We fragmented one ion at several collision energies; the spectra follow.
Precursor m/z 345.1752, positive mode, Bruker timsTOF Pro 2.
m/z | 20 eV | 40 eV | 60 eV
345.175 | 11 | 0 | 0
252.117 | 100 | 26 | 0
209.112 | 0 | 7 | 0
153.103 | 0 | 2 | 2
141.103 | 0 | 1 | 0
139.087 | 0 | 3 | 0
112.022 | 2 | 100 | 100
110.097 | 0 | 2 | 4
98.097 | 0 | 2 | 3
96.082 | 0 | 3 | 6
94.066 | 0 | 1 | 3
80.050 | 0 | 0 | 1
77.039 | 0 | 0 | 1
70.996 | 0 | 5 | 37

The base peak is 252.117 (C12H18N3OS+) when the collision energy is low and 112.022 (C5H6NS+) when it is high.
ADDUCT: [M+H]+
FORMULA: C18H24N4OS
SMILES: Cc1nc(CN2CCC(CNC(=O)Nc3ccccc3)CC2)cs1
